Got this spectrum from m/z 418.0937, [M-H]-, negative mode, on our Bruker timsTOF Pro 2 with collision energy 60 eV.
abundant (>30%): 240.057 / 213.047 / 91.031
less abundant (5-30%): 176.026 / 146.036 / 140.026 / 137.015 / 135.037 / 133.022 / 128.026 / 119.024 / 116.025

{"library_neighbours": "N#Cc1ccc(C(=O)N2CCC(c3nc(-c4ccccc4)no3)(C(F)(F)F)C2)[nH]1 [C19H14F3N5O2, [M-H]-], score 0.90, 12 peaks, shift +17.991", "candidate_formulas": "C19H13F4N5O2 (+1.0 ppm), C24H18FNO3S (+4.4 ppm), C16H22NO10P (+6.8 ppm), C11H22F4NO9P (+9.9 ppm), C13H24ClF5NO4P (-10.0 ppm); 205 CHNOPSFCl formulas within 10 ppm", "formula": "C19H13F4N5O2", "smiles": "N#Cc1ccc(C(=O)N2CCC(c3nc(-c4ccc(F)cc4)no3)(C(F)(F)F)C2)[nH]1"}
